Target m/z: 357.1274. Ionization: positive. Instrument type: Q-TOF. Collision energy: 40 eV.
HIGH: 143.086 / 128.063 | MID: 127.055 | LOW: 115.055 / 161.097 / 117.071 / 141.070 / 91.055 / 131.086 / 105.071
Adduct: [M+H]+
Fragments: 117.071 C9H9+; 115.055 C9H7+
Formula: C19H20N2O3S
Rdbe: 11
Groups: benzene ring
Smiles: CC(C)Cc1ccccc1-c1nc(-c2ccc(S(C)(=O)=O)cc2)no1
